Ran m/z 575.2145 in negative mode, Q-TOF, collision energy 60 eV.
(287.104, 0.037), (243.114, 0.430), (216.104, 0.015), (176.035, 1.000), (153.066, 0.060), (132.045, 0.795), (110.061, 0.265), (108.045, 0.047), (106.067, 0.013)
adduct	[2M-H]-
neutral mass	288.1110
formula	C15H16N2O4
name	5-(4-cyanooxane-4-amido)-2-methylbenzoic acid
smiles	OC(=O)c1cc(NC(=O)C2(C#N)CCOCC2)ccc1C
